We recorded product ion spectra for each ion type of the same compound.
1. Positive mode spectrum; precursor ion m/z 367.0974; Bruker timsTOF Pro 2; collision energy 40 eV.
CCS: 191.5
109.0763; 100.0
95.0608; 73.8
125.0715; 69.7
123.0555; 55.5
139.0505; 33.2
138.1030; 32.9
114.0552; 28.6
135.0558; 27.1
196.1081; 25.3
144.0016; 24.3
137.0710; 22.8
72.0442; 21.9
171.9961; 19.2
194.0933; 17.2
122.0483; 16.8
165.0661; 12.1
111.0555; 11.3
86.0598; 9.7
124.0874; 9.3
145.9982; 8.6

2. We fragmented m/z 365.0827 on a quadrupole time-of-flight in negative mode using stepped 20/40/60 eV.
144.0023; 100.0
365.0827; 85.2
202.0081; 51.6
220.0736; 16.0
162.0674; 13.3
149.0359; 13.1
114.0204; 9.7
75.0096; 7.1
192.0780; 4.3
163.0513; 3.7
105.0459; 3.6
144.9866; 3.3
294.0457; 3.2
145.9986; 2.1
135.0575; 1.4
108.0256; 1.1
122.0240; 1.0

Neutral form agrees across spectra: 366.0901 from 367.0974 as [M+H]+; 366.0900 from 365.0827 as [M-H]-.
{"formula": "C16H16ClFN4O3", "fragments": "from the [M-H]- precursor, 220.0736 C10H10N3O3-; 202.0081 C8H6ClFNO2-; 162.0674 C8H8N3O-; 149.0359 C7H5N2O2-; 144.0023 C6H4ClFN-", "smiles": "CN1C(=O)COC(C(=O)Nc2cccc(F)c2Cl)C1c1cnn(C)c1"}
